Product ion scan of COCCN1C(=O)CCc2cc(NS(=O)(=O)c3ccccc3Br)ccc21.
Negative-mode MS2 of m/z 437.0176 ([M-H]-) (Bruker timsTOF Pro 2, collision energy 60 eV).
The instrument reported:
77.964(0.03)
78.919(1.00)
90.034(0.03)
142.880(0.17)
159.056(0.12)
160.063(0.44)
205.077(0.34)
218.107(0.03)
218.912(0.20)
219.114(0.06)
233.072(0.05)
234.080(0.03)
269.040(0.27)
297.031(0.12)
297.037(0.09)
Collision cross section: 193.9
